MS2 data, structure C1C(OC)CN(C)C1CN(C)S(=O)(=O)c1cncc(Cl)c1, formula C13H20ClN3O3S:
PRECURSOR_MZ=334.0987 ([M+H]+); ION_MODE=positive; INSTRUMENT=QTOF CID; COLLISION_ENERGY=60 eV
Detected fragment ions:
strong (>30%): 82.066 [C5H8N+] 111.995 [C5H3ClN+]
medium (5-30%): 67.042 [C4H5N+] 76.019 [C5H2N+] 80.050 [C5H6N+] 81.058 [C5H7N+] 84.081 [C5H10N+] 94.065 [C6H8N+] 96.081 [C6H10N+] 97.077 [C5H9N2+] 114.092 [C6H12NO+] 128.107 [C7H14NO+]
weak (<5%): 77.040 [C6H5+] 85.065 [C5H9O+] 100.077 [C5H10NO+] 114.010 [C5H5ClN+]
CCS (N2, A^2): 171.5
